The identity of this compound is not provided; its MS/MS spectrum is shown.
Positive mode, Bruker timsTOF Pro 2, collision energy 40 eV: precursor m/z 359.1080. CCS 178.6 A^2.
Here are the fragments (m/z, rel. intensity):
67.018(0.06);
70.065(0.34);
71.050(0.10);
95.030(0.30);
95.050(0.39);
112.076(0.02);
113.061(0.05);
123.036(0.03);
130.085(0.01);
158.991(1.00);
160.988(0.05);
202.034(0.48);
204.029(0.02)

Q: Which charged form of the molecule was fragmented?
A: [M+H]+
Q: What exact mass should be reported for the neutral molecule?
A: 358.0999
Q: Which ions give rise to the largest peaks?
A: 202.034 C8H9FNO2S+; 158.991 C6H4FO2S+; 95.050 C6H7O+
Q: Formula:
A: C15H19FN2O5S
Q: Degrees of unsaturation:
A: 7
Q: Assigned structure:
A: CC(NS(=O)(=O)c1ccc(F)cc1)C(=O)NC1(CC(=O)O)CCC1
Q: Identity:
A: 2-{1-[2-(4-fluorobenzenesulfonamido)propanamido]cyclobutyl}acetic acid
